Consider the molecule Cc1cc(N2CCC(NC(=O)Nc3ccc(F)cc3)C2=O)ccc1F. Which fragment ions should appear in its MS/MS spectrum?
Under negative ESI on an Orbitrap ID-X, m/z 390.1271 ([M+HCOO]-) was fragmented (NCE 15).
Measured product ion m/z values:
mz_values = [44.998, 233.072, 344.121];
intensity_values = [64, 151, 999];
assignment = ["", "", "C18H16F2N3O2-"]
